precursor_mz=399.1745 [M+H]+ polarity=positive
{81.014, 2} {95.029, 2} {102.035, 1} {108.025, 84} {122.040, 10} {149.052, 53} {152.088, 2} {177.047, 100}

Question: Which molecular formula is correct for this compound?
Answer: C20H20F2N6O
Question: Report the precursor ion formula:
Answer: C20H21F2N6O+
Question: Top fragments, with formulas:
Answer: 177.047 C9H6FN2O+, 122.040 C7H5FN+, 108.025 C6H3FN+
Question: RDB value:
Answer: 13
Question: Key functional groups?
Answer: amide, aniline nitrogen, benzene ring, aryl fluoride
Question: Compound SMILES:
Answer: Cc1nnnn1-c1ccc(C(=O)N2CCCN(c3ccccc3F)CC2)c(F)c1
Question: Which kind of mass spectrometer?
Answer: Bruker timsTOF Pro 2
Question: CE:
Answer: 60 eV
Question: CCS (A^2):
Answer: 197.6
